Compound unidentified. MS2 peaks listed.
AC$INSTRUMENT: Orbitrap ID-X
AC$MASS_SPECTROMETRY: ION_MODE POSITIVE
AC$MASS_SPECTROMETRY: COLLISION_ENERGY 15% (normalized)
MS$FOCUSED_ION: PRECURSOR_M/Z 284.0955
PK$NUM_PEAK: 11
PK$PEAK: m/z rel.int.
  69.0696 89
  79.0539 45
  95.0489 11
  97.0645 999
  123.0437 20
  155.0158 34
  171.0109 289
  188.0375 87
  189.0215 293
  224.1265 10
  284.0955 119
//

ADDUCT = [M+H]+
FORMULA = C13H17NO4S
SMILES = COc1ccccc1S(=O)(=O)NC(=O)C1CC1(C)C
